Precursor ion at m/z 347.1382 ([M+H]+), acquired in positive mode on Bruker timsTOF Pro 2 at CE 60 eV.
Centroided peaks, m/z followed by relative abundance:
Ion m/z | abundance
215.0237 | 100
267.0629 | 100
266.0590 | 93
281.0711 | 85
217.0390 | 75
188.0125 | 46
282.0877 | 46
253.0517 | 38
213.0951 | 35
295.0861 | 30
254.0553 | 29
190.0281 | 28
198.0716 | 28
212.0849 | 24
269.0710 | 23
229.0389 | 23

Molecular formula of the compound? C16H18F4N2O2
Annotated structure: CC1(CO)CN(c2cc(C(F)(F)F)c(F)cc2C#N)CC1(C)CO
